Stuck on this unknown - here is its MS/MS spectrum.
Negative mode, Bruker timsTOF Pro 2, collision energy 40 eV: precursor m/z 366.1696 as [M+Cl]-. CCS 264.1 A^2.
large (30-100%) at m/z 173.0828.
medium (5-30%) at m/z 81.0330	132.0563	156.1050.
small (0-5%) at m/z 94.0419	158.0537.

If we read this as [M+Cl]-, the neutral should be 366.1696 - 34.9694 = 331.2002 Da.
10 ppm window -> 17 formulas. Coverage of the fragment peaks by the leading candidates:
C17H25N5O2 -1.9 ppm, 98%
C16H29NO6 +2.1 ppm, 89%
C14H26FN5O3 -5.3 ppm, 15%
C15H24F3N5 +5.5 ppm, 18%
C20H29NOS +9.7 ppm, 93%
The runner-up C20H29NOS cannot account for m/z 156.1050, which C17H25N5O2 explains as C8H14NO2-.
Top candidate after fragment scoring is C17H25N5O2 at -1.9 ppm with RDBE 8.
Annotated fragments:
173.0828 C9H9N4-, loss of C8H16ClNO2
156.1050 C8H14NO2-, loss of C9H11ClN4
81.0330 C5H5O-, loss of C12H20ClN5O
Fragment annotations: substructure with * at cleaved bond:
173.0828 *Nc1ccnn1Cc1ccccn1
156.1050 *C(=O)NCC(C)(O)C(C)CC
In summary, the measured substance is CCC(C)C(C)(O)CNC(=O)Nc1ccnn1Cc1ccccn1, of composition C17H25N5O2.
